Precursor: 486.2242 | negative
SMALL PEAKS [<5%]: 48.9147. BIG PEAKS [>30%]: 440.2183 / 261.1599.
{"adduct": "[M+HCOO]-", "formula": "C24H31N3O5", "neutral_losses": "CH2O2 (formic acid from the adduct) to 440.2183", "groups": "amide, methoxy, urea, benzene ring, piperidine", "smiles": "COc1cccc(CNC(=O)C2(C)CCCN(C(=O)Nc3cc(OC)cc(OC)c3)C2)c1", "name": "N1-(3,5-DIMETHOXYPHENYL)-N3-[(3-METHOXYPHENYL)METHYL]-3-METHYLPIPERIDINE-1,3-DICARBOXAMIDE", "instrument": "Orbitrap ID-X", "collision_energy": "NCE 15%"}
